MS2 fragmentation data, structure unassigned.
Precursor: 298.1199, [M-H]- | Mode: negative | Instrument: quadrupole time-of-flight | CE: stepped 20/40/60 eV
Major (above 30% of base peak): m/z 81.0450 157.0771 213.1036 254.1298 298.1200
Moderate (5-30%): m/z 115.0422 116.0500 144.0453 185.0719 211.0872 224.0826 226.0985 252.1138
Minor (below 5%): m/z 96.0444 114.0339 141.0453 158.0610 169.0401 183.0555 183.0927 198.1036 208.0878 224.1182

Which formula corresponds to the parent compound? C16H17N3O3. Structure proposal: Cc1ccn(-c2cccc(C(=O)N3CCCC3C(=O)O)c2)n1.
